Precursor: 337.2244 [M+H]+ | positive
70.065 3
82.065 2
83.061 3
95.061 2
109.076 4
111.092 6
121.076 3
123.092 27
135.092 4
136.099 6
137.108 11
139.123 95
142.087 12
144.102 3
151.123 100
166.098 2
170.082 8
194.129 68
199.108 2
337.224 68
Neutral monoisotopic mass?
336.2161
Which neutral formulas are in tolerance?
C14H29FN4O4 (-0.5 ppm), C17H28N4O3 (+2.9 ppm), C17H28F4N2 (-5.2 ppm), C12H29ClN8O (+5.5 ppm), C14H30ClFN6 (-9.9 ppm); 18 CHNOPSFCl formulas within 10 ppm
Give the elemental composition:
C17H28N4O3
Identify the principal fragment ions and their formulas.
194.129 C10H16N3O+; 151.123 C9H15N2+; 139.123 C8H15N2+
Which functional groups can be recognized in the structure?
ester; methoxy; urea; piperidine; pyrazole
Connectivity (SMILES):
CCc1nn(C)c(CC)c1CNC(=O)N1CCCC(C(=O)OC)C1
Which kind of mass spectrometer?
Bruker timsTOF Pro 2
Collision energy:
20/40/60 eV combined
CCS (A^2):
183.8
